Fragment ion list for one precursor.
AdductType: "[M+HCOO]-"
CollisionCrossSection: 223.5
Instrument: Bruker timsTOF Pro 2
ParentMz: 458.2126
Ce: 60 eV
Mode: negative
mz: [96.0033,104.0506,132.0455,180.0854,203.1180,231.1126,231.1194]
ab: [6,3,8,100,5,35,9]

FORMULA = C23H31N3O2S
SMILES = CCC(C)NC(=O)c1cccc(CNC(=O)c2ccc(CN3CCCCC3)s2)c1
